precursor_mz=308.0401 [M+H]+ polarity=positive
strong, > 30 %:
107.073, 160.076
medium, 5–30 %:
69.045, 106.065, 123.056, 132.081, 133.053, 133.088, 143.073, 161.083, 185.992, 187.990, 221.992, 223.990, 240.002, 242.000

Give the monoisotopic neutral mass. 307.0320. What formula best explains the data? C13H14BrN3O. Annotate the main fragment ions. 240.002 C10H11BrNO+, 161.083 C10H11NO+, 160.076 C10H10NO+, 143.073 C10H9N+, 123.056 C6H7N2O+, 107.073 C7H9N+, 106.065 C7H8N+, 69.045 C3H5N2+. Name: N-(4-bromo-2-methylphenyl)-3-(1H-pyrazol-1-yl)propanamide. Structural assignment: Cc1cc(Br)ccc1NC(=O)CCn1cccn1. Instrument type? Bruker timsTOF Pro 2. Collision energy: 40 eV. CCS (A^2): 163.8.
